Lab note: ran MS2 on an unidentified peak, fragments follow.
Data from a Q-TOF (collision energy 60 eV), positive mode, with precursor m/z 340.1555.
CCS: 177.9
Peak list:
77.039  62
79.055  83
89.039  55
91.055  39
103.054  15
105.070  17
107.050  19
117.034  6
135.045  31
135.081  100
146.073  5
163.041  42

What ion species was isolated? [M+H]+
Which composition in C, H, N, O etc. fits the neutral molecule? C20H21NO4
Detected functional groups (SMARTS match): carboxylic acid; amide; methoxy; benzene ring
Please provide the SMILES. COc1ccc2c(c1)N(C(=O)c1cccc(CC(=O)O)c1)CCCC2
